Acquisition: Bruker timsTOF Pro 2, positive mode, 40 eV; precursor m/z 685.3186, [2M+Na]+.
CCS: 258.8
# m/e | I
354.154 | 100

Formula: C16H21N5O3
Precursor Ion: C32H42N10NaO6+
Rdbe: 9
